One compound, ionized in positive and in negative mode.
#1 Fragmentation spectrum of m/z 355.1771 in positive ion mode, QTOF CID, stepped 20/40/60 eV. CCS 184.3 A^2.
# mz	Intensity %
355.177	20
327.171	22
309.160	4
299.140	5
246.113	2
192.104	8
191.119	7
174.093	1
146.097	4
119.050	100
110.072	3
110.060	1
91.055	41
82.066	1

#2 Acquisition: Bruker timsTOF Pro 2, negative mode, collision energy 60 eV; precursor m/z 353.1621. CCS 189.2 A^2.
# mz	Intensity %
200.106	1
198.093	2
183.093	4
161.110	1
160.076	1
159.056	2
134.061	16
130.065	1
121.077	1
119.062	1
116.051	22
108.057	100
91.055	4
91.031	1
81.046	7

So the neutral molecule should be 354.1698 from 355.1771 as [M+H]+, 354.1694 from 353.1621 as [M-H]-.
Molecular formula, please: C19H22N4O3
Note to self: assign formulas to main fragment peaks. from the [M+H]+ precursor, 192.104 C11H14NO2+, 146.097 C10H12N+, 119.050 C8H7O+, 110.072 C5H8N3+, 91.055 C7H7+
Inferred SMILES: Cc1ccc(C(=O)NC2CC(C(=O)O)CC2n2cc(C3CC3)nn2)cc1
